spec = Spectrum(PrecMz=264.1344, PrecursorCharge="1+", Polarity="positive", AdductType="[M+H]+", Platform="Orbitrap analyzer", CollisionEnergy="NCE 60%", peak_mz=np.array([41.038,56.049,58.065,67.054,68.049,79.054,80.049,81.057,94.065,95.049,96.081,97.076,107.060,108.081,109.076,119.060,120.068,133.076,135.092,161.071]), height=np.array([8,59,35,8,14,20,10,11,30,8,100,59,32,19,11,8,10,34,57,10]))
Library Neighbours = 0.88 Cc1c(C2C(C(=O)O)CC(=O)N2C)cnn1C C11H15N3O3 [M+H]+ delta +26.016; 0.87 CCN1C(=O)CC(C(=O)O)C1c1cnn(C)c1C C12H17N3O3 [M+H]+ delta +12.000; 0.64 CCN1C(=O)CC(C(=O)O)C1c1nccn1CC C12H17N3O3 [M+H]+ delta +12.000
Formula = C13H17N3O3
Smiles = Cc1c(C2C(C(=O)O)CC(=O)N2C2CC2)cnn1C
